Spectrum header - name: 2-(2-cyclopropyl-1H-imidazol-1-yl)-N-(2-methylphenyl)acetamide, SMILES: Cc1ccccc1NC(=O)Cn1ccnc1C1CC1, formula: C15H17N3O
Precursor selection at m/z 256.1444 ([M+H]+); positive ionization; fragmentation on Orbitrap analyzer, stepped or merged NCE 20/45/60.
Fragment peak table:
Low (up to 5%): m/z 121.076 [C7H9N2+]; 149.071 [C8H9N2O+]
Mid (5 to 30%): m/z 91.054 [C7H7+]; 93.070 [C7H9+]; 107.060 [C6H7N2+]; 120.080 [C8H10N+]
High (over 30%): m/z 109.076 [C6H9N2+]; 256.144 [C15H18N3O+]
